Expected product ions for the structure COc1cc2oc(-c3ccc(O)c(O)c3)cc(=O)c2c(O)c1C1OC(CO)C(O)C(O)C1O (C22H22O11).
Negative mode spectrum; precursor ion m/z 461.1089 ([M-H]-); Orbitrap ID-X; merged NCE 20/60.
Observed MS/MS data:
284.0325 48 C15H8O6-
285.0400 104 C15H9O6-
297.0403 189 C16H9O6-
298.0481 764 C16H10O6-
311.0194 56 C16H7O7-
313.0353 999 C16H9O7-
341.0667 206 C18H13O7-
461.1089 781 C22H21O11-
